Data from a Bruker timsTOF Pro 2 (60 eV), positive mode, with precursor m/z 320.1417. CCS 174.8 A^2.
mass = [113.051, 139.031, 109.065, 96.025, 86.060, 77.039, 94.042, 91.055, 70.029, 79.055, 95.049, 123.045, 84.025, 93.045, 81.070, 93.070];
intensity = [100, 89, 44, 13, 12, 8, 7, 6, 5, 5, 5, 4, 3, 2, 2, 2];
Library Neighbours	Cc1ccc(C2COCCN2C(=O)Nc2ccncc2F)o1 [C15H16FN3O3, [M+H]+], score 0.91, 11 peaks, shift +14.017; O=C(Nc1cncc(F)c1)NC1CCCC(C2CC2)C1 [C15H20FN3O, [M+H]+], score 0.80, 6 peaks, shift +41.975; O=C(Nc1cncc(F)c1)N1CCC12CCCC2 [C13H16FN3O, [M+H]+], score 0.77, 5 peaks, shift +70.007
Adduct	[M+H]+
Neutral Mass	319.1332
Candidate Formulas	C10H20F3N3O5 (-3.4 ppm), C16H18FN3O3 (+3.8 ppm), C24H17N (-5.3 ppm), C14H26NO3PS (-8.4 ppm), C16H21ClF3N (+9.3 ppm); 43 CHNOPSFCl formulas within 10 ppm
Formula	C16H18FN3O3
Fragments	139.031 C6H4FN2O+, 113.051 C5H6FN2+, 109.065 C7H9O+, 96.025 C5H3FN+, 95.049 C6H7O+, 86.060 C4H8NO+, 77.039 C6H5+, 70.029 C3H4NO+
Groups	urea, pyridine, morpholine, furan, aryl fluoride
Smiles	CCc1ccc(C2COCCN2C(=O)Nc2ccncc2F)o1
